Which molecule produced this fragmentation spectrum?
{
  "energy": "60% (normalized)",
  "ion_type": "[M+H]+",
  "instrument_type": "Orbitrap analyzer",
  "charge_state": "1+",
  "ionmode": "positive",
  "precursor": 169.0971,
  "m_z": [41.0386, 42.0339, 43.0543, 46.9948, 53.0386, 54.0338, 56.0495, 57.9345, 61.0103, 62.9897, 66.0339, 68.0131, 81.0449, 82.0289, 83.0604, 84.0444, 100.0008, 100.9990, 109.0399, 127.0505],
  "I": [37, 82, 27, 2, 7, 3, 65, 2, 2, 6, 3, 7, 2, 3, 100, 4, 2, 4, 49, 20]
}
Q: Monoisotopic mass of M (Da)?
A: 168.0899
Q: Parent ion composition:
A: C8H13N2O2+
Q: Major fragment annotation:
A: 127.0505 C5H7N2O2+; 109.0399 C5H5N2O+; 83.0604 C4H7N2+; 43.0543 C3H7+; 41.0386 C3H5+
Q: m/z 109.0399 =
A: C5H5N2O+
Q: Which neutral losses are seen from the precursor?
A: C3H6 (propene) to 127.0505
Q: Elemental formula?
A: C8H12N2O2
Q: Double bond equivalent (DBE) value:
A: 4
Q: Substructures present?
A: carboxylic acid; pyrazole
Q: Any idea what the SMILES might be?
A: Cc1c(C(=O)O)cnn1C(C)C
